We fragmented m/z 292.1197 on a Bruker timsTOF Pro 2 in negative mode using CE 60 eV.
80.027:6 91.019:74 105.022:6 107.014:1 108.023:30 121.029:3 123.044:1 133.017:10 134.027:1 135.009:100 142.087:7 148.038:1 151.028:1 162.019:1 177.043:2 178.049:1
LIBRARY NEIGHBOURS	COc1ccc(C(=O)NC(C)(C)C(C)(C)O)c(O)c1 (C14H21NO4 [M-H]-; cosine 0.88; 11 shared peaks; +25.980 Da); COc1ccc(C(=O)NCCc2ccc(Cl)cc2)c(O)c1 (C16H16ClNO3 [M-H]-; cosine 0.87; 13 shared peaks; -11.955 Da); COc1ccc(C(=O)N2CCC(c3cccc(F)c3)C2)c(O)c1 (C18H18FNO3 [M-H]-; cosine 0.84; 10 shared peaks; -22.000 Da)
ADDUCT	[M-H]-
CANDIDATE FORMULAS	C15H19NO5 (+2.2 ppm), C10H19F4NO4 (+6.7 ppm), C14H20N3O2P (-8.0 ppm); 22 CHNOPSFCl formulas within 10 ppm
FORMULA	C15H19NO5
PRECURSOR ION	C15H18NO5-
FRAGMENTS	142.087 C7H12NO2-, 135.009 C7H3O3-, 133.017 C7H3NO2-, 121.029 C7H5O2-, 108.023 C6H4O2-, 105.022 C6H3NO-, 91.019 C6H3O-, 80.027 C5H4O-
SMILES	COc1ccc(C(=O)N2CC(C(=O)O)CCC2C)c(O)c1
NAME	1-(2-hydroxy-4-methoxybenzoyl)-6-methylpiperidine-3-carboxylic acid
